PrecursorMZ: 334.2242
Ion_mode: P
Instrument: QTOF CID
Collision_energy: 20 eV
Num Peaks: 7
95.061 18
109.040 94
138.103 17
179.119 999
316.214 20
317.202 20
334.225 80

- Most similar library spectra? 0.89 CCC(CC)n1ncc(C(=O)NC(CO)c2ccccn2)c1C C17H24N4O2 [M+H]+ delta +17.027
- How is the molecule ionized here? [M+H]+
- Formula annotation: C17H27N5O2
- Groups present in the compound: amide, alcohol, pyrazole
- Give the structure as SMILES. CCC(CC)n1ncc(C(=O)NC(CO)Cc2cnn(C)c2)c1C
